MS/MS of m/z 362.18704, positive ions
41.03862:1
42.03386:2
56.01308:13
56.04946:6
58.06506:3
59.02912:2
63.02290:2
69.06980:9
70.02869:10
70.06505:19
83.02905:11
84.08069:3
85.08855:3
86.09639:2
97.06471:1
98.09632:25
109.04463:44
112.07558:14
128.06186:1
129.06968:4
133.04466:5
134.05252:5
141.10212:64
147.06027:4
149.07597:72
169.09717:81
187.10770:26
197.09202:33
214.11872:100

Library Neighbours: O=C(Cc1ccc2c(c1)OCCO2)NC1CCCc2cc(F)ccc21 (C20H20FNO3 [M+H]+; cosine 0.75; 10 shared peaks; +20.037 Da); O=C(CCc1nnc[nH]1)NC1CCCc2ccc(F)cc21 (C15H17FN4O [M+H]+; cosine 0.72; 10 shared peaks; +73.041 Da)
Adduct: [M+H]+
Candidate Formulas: C19H24FN3O3 (-1.1 ppm), C10H27N5O9 (-3.1 ppm), C13H30Cl2FN5O (-3.8 ppm); 29 CHNOPSFCl formulas within 5 ppm
Formula: C19H24FN3O3
Fragments: 214.11872 C9H16N3O3+; 197.09202 C9H13N2O3+; 169.09717 C8H13N2O2+; 149.07597 C10H10F+; 141.10212 C7H13N2O+; 109.04463 C7H6F+; 98.09632 C6H12N+; 70.06505 C4H8N+
Smiles: CCC1(CC)NC(=O)N(CC(=O)NC2CCCc3ccc(F)cc32)C1=O
Instrument: Orbitrap ID-X, MSn scans merged into one pseudo-MS2
Collision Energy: merged NCE 15/20/40/60
